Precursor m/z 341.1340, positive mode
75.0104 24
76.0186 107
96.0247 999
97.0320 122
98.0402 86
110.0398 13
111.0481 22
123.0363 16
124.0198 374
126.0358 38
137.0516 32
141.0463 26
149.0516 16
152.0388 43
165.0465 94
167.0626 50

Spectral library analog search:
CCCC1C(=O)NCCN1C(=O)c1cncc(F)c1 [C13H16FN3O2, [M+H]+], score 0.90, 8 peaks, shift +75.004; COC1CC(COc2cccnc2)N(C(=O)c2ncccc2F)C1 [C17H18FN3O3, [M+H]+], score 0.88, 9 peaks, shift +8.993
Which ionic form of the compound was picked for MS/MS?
[M+H]+
Based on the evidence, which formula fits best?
C16H21FN2O3S
Best-matching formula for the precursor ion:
C16H22FN2O3S+
What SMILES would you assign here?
O=C(c1cncc(F)c1)N(C1CCCCC1)C1CCS(=O)(=O)C1
Instrument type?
Bruker timsTOF Pro 2
Energy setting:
60 eV
Collision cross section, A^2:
180.9
